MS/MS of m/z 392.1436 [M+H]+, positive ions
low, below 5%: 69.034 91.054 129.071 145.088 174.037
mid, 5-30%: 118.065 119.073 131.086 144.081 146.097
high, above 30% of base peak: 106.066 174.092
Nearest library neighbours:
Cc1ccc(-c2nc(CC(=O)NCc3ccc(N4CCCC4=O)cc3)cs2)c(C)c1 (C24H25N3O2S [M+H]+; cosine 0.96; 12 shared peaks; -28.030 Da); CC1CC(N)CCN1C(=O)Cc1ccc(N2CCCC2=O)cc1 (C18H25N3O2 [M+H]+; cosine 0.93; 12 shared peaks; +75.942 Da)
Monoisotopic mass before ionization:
391.1354
Q: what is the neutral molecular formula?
C22H21N3O2S
If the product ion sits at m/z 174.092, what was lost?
C11H10N2OS
Hallmark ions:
91.054 = benzyl/tropylium
2D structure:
O=C(Cc1csc(-c2ccccc2)n1)NCc1ccc(N2CCCC2=O)cc1
MS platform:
Bruker timsTOF Pro 2
CE:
60 eV
CCS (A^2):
191.4
